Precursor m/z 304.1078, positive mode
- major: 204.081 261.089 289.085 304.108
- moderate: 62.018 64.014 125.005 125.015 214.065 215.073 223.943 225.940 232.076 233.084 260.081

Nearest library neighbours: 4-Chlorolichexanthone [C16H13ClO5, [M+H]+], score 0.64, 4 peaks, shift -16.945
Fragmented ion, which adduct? [M+H]+
Computed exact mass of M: 303.1008
Formulas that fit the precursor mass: C10H23ClFN3S2 (-0.2 ppm), C10H14F5N3O2 (-0.3 ppm), C8H11F2N9O2 (+0.5 ppm), C18H13N3O2 (-0.8 ppm); 25 CHNOPSFCl formulas within 5 ppm
Which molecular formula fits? C18H13N3O2
Assigned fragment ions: 289.085 C17H11N3O2+, 260.081 C16H10N3O+
Write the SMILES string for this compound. c12ccccc1[nH]c(=O)c1cc(-c3ccc(OC)cc3)nnc12
Instrument: Orbitrap ID-X, MSn scans merged into one pseudo-MS2
CE: NCE 20/40/45/60 merged
